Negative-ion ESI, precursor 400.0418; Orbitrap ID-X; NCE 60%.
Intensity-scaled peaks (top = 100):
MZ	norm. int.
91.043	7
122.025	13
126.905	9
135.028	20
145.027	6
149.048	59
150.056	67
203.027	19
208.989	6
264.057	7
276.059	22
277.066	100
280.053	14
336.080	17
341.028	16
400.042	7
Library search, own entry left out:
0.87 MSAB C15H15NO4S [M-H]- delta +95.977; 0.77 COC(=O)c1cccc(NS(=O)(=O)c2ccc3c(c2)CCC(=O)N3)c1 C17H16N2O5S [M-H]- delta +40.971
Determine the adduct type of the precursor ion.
[M-H]-
Molecular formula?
C20H16ClNO4S
Report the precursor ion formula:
C20H15ClNO4S-
Give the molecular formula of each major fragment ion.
341.028 C18H12ClNO2S-, 150.056 C8H8NO2-, 149.048 C8H7NO2-, 91.043 C6H5N-
Fragment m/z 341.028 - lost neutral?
C2H3O2
Sum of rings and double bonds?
13
Inferred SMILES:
COC(=O)c1ccc(NS(=O)(=O)c2ccc(-c3ccc(Cl)cc3)cc2)cc1
